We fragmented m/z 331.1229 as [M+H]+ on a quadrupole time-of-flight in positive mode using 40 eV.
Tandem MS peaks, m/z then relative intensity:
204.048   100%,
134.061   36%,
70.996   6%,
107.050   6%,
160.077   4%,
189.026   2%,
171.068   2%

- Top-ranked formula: C16H18N4O2S
- Suggested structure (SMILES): COc1ccccc1-c1nc(CN(C)Cc2noc(C)n2)cs1
- Compound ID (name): {[2-(2-methoxyphenyl)-1,3-thiazol-4-yl]methyl}(methyl)[(5-methyl-1,2,4-oxadiazol-3-yl)methyl]amine
